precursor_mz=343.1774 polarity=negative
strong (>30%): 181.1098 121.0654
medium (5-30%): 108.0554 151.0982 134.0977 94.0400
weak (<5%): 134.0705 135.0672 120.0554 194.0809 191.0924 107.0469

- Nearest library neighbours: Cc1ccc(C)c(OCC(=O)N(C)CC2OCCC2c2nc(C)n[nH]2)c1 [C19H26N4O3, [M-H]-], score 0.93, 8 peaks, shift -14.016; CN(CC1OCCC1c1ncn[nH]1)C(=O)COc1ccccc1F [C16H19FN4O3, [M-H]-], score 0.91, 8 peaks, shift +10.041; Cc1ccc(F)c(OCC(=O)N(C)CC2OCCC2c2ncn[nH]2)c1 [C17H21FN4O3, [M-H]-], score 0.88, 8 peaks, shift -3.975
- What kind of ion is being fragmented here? [M-H]-
- Enter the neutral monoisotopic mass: 344.1848
- Provide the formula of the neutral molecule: C18H24N4O3
- Formula, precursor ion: C18H23N4O3-
- Tentative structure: Cc1cccc(C)c1OCC(=O)N(C)CC1OCCC1c1ncn[nH]1
- Which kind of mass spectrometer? Bruker timsTOF Pro 2
- Which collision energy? 40 eV
- Collision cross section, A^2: 191.9
